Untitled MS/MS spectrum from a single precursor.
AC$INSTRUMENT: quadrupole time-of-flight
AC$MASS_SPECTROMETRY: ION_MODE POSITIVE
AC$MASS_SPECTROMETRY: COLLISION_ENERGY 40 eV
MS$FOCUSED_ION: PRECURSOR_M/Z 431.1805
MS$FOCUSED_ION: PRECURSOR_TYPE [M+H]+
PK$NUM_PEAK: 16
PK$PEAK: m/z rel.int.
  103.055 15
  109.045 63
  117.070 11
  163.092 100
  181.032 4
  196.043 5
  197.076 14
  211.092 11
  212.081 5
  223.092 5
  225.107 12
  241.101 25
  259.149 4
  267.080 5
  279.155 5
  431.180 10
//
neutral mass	430.1726
precursor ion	C23H28FN2O3S+
fragments	196.043 C9H10NO2S+, 163.092 C11H12F+, 117.070 C9H9+, 109.045 C7H6F+, 103.055 C8H7+
diagnostic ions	109.045 = fluorobenzyl
formula	C23H27FN2O3S
rdbe	11
groups	amide; sulfonamide; benzene ring; aryl fluoride
smiles	c1ccc(F)cc1C1(C(=O)N2CCc3c(cccc3S(=O)(=O)N(C)C)C2)CCCC1
name	2-[1-(3-fluorophenyl)cyclopentanecarbonyl]-N,N-dimethyl-1,2,3,4-tetrahydroisoquinoline-5-sulfonamide
